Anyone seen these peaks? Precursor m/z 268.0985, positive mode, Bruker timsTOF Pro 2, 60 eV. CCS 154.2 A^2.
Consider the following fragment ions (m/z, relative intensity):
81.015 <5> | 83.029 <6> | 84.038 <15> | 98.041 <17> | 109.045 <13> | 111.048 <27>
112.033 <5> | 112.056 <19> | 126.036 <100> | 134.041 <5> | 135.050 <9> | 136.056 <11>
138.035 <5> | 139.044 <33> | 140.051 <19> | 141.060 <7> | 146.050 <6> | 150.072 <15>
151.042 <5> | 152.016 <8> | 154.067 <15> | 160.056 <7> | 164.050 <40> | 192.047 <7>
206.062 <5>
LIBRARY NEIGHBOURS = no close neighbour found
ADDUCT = [M+H]+
FORMULA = C13H14FNO4
PRECURSOR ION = C13H15FNO4+
SMILES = COc1ccc(N(C)C(=O)C2(C(=O)O)CC2)cc1F
